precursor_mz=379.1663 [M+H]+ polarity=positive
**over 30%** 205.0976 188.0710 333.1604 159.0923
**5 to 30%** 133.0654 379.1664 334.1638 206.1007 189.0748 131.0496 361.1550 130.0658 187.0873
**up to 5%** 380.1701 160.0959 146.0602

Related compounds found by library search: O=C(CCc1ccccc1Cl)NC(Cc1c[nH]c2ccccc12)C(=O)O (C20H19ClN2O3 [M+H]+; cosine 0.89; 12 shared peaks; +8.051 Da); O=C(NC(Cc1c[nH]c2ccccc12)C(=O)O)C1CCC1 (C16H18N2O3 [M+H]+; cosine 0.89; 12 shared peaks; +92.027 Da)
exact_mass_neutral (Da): 378.1580
Formulas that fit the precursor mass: C20H27O5P (-1.6 ppm), C22H22N2O4 (+2.8 ppm), C17H31ClN2OS2 (+6.3 ppm), C11H28ClFN6O3S (-6.9 ppm), C16H27FN2O5S (-9.1 ppm); 98 CHNOPSFCl formulas within 10 ppm
Molecular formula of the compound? C22H22N2O4
Name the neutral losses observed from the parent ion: CH2O2 (formic acid (or H2O + CO)) to 333.1604
What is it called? 2-[2-(3,4-dihydro-2H-1-benzopyran-4-yl)acetamido]-3-(1H-indol-3-yl)propanoic acid
Suggested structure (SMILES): O=C(CC1CCOc2ccccc21)NC(Cc1c[nH]c2ccccc12)C(=O)O
Instrument: Bruker timsTOF Pro 2
Collision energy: 20 eV
Collision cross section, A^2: 183.7
